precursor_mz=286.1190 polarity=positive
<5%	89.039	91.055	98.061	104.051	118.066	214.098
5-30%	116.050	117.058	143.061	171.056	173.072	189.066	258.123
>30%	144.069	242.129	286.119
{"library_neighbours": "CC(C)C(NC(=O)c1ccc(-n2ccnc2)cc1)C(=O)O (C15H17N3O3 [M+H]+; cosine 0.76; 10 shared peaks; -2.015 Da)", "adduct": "[M+H]+", "neutral_mass": "285.1113", "candidate_formulas": "C8H15N9OS (-1.1 ppm), C15H15N3O3 (+1.3 ppm), C11H19F3NO2P (+4.1 ppm), C10H16ClN7O (+4.3 ppm), C15H15F4N (-8.2 ppm); 30 CHNOPSFCl formulas within 10 ppm", "formula": "C15H15N3O3", "smiles": "O=C(O)C1CCCN1C(=O)c1ccc(-n2ccnc2)cc1", "instrument": "Bruker timsTOF Pro 2", "collision_energy": "20/40/60 eV combined", "ccs": "175.5"}
